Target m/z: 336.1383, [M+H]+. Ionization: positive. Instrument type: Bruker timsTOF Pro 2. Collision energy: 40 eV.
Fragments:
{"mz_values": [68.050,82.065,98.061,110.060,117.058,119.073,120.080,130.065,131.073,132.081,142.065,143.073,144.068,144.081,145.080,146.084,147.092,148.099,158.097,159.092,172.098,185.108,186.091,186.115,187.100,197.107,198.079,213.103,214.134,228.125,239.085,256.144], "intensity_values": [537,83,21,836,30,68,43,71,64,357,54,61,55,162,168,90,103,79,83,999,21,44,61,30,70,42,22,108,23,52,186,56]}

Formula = C16H21N3O3S
Smiles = c1cc2c(c(NCc3c(C)noc3C)c1)CCN(S(C)(=O)=O)C2
